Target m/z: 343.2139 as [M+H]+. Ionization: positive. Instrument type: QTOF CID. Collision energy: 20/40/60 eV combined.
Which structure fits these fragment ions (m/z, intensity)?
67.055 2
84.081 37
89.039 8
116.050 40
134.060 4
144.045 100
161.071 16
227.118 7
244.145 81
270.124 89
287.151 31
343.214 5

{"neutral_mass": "342.2056", "precursor_ion": "C19H27N4O2+", "fragments": "270.124 C15H16N3O2+, 244.145 C14H18N3O+, 144.045 C9H6NO+, 116.050 C8H6N+, 84.081 C5H10N+", "diagnostic_ions": "84.081 = tetrahydropyridinium (piperidine type)", "formula": "C19H26N4O2", "rdbe": "9", "groups": "amide, nitrile, urea, benzene ring, piperidine", "smiles": "CC(C)(C)NC(=O)N1CCC(NC(=O)c2cccc(CC#N)c2)CC1", "name": "N-tert-butyl-4-[3-(cyanomethyl)benzamido]piperidine-1-carboxamide"}
